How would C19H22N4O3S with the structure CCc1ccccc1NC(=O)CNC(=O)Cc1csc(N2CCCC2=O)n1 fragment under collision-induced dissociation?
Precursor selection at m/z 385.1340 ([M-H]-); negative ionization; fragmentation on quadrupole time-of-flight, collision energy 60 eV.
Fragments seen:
120.0819 100 C8H10N-
177.1043 70 C10H13N2O-
159.0927 20 C10H11N2-
130.0660 17 C9H8N-
143.0725 3
Ion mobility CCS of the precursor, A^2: 188.0
